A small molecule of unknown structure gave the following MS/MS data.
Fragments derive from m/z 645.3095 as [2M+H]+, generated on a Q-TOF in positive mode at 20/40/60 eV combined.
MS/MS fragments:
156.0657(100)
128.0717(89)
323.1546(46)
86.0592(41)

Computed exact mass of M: 322.1504. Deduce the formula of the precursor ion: C28H43F6N4O6+. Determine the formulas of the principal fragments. 156.0657 C7H10NO3+, 128.0717 C6H10NO2+, 86.0592 C4H8NO+. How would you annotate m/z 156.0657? C7H10NO3+. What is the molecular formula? C14H21F3N2O3. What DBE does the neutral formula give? 4. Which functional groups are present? amide; alcohol; pyrrolidine; trifluoromethyl. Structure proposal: CC(=O)N1CC(O)CC1C(=O)N(CCC(F)(F)F)CC1CC1.
